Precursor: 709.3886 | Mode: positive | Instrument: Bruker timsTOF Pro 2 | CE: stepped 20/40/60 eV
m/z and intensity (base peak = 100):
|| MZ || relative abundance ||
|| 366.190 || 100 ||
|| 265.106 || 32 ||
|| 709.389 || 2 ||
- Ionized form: [2M+Na]+
- MolecularFormula: C18H25N5O2
- Fragment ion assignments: 366.190 C18H25N5NaO2+; 265.106 C13H14N4NaO+
- Anyone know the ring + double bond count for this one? 9
- Which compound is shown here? N-[3-tert-butyl-1-(pyridin-2-yl)-1H-pyrazol-5-yl]-2-(hydroxymethyl)pyrrolidine-1-carboxamide
- Enter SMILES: CC(C)(C)c1cc(NC(=O)N2CCCC2CO)n(-c2ccccn2)n1
